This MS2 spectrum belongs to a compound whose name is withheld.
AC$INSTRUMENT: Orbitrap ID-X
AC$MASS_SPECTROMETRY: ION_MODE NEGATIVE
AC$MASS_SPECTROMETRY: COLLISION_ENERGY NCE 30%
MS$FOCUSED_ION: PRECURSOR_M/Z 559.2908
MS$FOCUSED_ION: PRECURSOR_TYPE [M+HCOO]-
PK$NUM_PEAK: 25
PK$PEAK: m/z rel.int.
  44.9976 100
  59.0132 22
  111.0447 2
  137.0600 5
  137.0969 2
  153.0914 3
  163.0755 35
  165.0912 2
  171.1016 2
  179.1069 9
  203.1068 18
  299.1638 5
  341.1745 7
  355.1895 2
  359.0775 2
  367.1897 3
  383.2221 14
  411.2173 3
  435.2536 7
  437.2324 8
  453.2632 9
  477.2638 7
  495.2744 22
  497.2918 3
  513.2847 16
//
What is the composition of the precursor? C31H43O9-. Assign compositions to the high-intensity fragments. 513.2847 C30H41O7-; 495.2744 C30H39O6-; 453.2632 C28H37O5-; 437.2324 C27H33O5-; 383.2221 C24H31O4-; 203.1068 C13H15O2-; 179.1069 C11H15O2-; 163.0755 C10H11O2-. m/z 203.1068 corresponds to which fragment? C13H15O2-. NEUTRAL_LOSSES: CH2O2 (formic acid from the adduct) to 513.2847. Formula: C30H42O7. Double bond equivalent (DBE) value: 10. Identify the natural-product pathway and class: Terpenoids / Triterpenoids / Cucurbitane triterpenoids. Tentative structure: CC(C)(O)C=CC(=O)C(C)(O)C1C(O)CC2(C)C3CC=C4C(C=C(O)C(=O)C4(C)C)C3(C)C(=O)CC12C. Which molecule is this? Cucurbitacin I. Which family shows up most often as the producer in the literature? Cucurbitaceae.
